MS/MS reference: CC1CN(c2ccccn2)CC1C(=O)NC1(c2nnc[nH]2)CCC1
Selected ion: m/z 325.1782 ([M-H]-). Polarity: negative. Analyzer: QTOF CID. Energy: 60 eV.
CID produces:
68.026 -- 31 = C2H2N3-
92.025 -- 8 = C4H2N3-
93.021 -- 36 = C3HN4-
93.046 -- 12 = C5H5N2-
105.034 -- 17 = C7H5O-
109.052 -- 95 = C4H5N4-
120.057 -- 100 = C6H6N3-
121.052 -- 4 = C5H5N4-
133.077 -- 2 = C8H9N2-
175.062 -- 2 = C8H7N4O-
229.109 -- 4 = C12H13N4O-
Ion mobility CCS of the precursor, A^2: 187.9
